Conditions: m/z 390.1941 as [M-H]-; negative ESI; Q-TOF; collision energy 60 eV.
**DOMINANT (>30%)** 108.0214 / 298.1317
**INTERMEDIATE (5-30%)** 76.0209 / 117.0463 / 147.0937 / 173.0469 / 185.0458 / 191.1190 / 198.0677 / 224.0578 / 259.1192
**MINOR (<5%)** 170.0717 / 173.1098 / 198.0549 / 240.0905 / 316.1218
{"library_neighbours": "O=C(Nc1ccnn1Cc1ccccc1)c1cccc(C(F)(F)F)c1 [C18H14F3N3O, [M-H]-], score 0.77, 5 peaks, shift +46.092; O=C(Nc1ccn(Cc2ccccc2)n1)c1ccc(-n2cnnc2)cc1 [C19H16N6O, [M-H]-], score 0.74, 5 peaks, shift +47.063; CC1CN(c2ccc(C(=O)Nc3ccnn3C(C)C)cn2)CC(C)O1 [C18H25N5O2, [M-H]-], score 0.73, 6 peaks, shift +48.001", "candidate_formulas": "C15H31F2NO8 (-1.0 ppm), C22H25N5O2 (+1.4 ppm), C10H31ClN9O3P (+9.7 ppm); 64 CHNOPSFCl formulas within 10 ppm", "formula": "C22H25N5O2", "fragments": "298.1317 C15H16N5O2-; 198.0677 C11H8N3O-; 191.1190 C11H15N2O-; 147.0937 C9H11N2-; 108.0214 C4H2N3O-", "groups": "amide; benzene ring; pyridine; morpholine; pyrazole", "smiles": "CC1CN(c2ccc(C(=O)Nc3ccnn3Cc3ccccc3)cn2)CC(C)O1"}
